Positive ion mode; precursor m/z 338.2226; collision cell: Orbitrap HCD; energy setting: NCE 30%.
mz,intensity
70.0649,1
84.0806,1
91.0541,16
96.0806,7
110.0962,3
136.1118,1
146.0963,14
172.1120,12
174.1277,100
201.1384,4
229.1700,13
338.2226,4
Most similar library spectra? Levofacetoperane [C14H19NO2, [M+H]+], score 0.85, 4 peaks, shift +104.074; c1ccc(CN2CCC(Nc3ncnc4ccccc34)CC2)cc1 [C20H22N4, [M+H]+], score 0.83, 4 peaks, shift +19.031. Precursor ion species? [M+H]+. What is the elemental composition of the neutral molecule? C21H27N3O. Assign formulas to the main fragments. 174.1277 C12H16N+, 146.0963 C10H12N+, 91.0541 C7H7+. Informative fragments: 91.0541 = benzyl/tropylium. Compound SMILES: Cc1cc(OC2CN(C3CCN(Cc4ccccc4)CC3)C2)ccn1.
